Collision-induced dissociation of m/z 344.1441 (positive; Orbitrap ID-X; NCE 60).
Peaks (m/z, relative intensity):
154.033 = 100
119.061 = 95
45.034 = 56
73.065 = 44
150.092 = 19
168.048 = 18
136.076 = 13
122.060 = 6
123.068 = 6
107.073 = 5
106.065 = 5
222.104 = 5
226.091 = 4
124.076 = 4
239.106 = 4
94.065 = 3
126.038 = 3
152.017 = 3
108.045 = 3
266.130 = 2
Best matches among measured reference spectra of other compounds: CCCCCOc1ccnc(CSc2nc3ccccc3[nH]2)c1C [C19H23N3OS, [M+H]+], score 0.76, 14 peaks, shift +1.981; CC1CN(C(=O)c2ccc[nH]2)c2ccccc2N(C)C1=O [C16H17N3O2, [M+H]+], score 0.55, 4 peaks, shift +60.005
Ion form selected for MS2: [M+H]+
Which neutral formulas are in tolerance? C12H23F2N3O4S (-2.7 ppm), C10H23ClFN7OS (+3.2 ppm), C18H21N3O2S (+4.0 ppm); 29 CHNOPSFCl formulas within 5 ppm
Which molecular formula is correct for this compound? C18H21N3O2S
How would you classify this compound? Organoheterocyclic compounds > Benzimidazoles
Tentative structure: S(Cc1nccc(OCCCOC)c1C)c1nc2ccccc2[nH]1
